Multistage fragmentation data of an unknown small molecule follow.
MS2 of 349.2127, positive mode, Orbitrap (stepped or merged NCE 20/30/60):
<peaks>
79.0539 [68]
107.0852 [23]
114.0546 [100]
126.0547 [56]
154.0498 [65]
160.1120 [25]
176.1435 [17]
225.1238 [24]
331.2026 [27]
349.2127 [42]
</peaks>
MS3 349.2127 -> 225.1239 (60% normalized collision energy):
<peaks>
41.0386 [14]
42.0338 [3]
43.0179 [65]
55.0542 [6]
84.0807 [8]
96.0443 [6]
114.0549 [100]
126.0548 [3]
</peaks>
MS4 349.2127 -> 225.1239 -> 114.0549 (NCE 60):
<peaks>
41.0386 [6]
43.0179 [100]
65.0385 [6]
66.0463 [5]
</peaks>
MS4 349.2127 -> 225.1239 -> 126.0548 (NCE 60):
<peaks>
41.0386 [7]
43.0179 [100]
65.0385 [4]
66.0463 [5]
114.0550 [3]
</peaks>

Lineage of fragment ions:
C19H29N2O4+ -(C8H12O)-> C11H17N2O3+ -(C6H9NO)-> C5H8NO2+
C19H29N2O4+ -(C8H12O)-> C11H17N2O3+ -(C5H9NO)-> C6H8NO2+
Q: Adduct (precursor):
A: [M+H]+
Q: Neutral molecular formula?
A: C19H28N2O4
Q: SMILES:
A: Cc1cc(COCC(=O)N2CC(C)(C)OC3(CC4CCC3C4)C2)no1
